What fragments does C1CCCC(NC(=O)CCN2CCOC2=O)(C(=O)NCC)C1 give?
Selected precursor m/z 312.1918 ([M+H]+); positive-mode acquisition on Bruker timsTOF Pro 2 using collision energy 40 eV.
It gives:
88.038 2.3 C3H6NO2+, 98.097 10.4 C6H12N+, 100.040 100.0 C4H6NO2+,
142.050 53.2 C6H8NO3+, 142.052 17.6
CCS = 170.5
